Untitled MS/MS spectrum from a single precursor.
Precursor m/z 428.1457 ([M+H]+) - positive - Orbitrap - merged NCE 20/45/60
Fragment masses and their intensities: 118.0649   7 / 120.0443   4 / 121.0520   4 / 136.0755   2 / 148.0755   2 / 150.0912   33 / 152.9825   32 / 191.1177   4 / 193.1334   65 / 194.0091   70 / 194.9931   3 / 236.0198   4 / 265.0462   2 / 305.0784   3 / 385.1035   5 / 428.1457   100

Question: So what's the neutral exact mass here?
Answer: 427.1388
Question: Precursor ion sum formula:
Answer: C22H26N3O2S2+
Question: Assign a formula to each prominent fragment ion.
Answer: 385.1035 C20H21N2O2S2+, 236.0198 C11H10NOS2+, 194.0091 C9H8NS2+, 193.1334 C11H17N2O+, 150.0912 C9H12NO+, 121.0520 C7H7NO+, 120.0443 C7H6NO+, 118.0649 C8H8N+
Question: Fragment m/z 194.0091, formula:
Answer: C9H8NS2+
Question: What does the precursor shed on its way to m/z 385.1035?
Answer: C2H5N
Question: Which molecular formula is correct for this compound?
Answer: C22H25N3O2S2
Question: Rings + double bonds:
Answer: 12
Question: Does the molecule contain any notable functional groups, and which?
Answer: amide, methoxy, aniline nitrogen, benzene ring, piperazine, thiophene, thiazole
Question: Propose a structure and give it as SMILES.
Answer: c1(N2CCN(C(=O)CCc3sc(C)nc3-c3cccs3)CC2)ccccc1OC
